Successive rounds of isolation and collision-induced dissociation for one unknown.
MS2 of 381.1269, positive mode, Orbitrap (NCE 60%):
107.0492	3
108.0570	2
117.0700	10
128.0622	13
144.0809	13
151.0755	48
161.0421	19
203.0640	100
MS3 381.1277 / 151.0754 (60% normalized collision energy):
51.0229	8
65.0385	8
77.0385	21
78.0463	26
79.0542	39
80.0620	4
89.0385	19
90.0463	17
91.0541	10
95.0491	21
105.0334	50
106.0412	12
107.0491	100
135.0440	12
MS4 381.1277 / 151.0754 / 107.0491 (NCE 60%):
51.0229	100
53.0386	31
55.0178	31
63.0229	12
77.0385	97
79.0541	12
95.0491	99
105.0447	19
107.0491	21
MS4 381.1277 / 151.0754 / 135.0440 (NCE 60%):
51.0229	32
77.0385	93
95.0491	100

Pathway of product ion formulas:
C21H21N2O3S+, minus C12H10N2OS gives C9H11O2+, minus C2H4O gives C7H7O+
C21H21N2O3S+, minus C12H10N2OS gives C9H11O2+, minus CH4 gives C8H7O2+
Adduct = [M+H]+
Formula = C21H20N2O3S
Smiles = COc1ccc(CC(=O)Nc2nc3c(s2)CCc2ccccc2-3)cc1OC
